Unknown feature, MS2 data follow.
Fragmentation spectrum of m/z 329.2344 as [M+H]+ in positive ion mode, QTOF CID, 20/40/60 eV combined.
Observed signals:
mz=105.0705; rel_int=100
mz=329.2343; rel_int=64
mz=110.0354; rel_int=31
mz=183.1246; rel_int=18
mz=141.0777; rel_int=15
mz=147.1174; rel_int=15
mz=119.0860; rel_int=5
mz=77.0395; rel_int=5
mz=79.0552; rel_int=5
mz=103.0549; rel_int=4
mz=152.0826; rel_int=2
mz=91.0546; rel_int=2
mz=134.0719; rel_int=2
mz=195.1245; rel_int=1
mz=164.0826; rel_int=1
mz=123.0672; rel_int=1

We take [M+H]+, so the intact neutral weighs 329.2344 - 1.0073 = 328.2271 Da.
Even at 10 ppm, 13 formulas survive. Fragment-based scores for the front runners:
C16H29FN4O2 -1.0 ppm, 92%
C19H28N4O +2.5 ppm, 95%
C17H33N2O2P -2.6 ppm, 63%
C16H32N4OS -7.8 ppm, 92%
The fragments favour C19H28N4O (+2.5 ppm; RDBE 8).
Explained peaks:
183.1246 C8H15N4O+, loss of C11H14
147.1174 C11H15+, loss of C8H14N4O
141.0777 C5H9N4O+, loss of C14H20
119.0860 C9H11+, loss of C10H18N4O
110.0354 C4H4N3O+, loss of C15H25N
105.0705 C8H9+, loss of C11H20N4O
103.0549 C8H7+, loss of C11H22N4O
79.0552 C6H7+, loss of C13H22N4O
77.0395 C6H5+, loss of C13H24N4O; phenyl
Assign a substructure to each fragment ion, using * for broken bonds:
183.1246 *N(C)C(=O)c1cnn(C(C)C)c1N
147.1174 *C(c1ccccc1C)C(C)C
141.0777 *N(C)C(=O)c1cnn(*)c1N
110.0354 *C(=O)c1cnn(*)c1N
Verdict: 5-amino-N-methyl-N-[2-methyl-1-(2-methylphenyl)propyl]-1-(propan-2-yl)-1H-pyrazole-4-carboxamide, formula C19H28N4O, SMILES CC(C)C(c1ccccc1C)N(C)C(=O)c1cnn(C(C)C)c1N.
